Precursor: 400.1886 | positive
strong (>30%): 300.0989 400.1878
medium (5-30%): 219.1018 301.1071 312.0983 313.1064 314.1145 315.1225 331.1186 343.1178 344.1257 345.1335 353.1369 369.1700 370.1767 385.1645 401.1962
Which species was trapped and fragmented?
[M]+
Formula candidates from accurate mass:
C21H28ClF3N2 (-0.4 ppm), C14H22F2N10O2 (-0.9 ppm), C23H28O6 (+1.4 ppm); 53 CHNOPSFCl formulas within 5 ppm
Best-fit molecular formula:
C23H28O6
To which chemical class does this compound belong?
Tannins / Hydrolyzable tannins
Putative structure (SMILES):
CC1Cc2cc3c(c(OC)c2-c2c(cc(OC)c(OC)c2OC)CC1C)OCO3
State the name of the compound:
Schisandrin B
Instrument:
Orbitrap ID-X
CE:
NCE 30
